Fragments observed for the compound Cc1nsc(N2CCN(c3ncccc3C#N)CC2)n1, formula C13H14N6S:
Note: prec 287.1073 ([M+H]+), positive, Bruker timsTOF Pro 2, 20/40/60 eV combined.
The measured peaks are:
287.1078 (999) / 190.0437 (60) / 187.0980 (42) / 173.0854 (65) / 172.0872 (187) / 162.0121 (59) / 146.0715 (431) / 145.0679 (39) / 144.0568 (52) / 142.0439 (171) / 130.0435 (35) / 120.0564 (49) / 119.0601 (54) / 105.0450 (51) / 103.0294 (197) / 101.0170 (139) / 78.0341 (49) / 74.0060 (65)
Ion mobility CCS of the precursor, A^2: 162.0
